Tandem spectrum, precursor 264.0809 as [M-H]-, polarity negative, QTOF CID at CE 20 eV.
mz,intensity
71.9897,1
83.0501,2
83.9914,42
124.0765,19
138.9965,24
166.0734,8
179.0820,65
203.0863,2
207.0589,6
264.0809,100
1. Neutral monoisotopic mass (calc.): 265.0885
2. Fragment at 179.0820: C9H11N2O2-
3. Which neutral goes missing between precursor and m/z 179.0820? C3H3NS
4. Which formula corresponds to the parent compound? C12H15N3O2S
5. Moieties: amide; thiazole
6. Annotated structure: Cc1noc(C(C)C)c1C(=O)NCc1nccs1
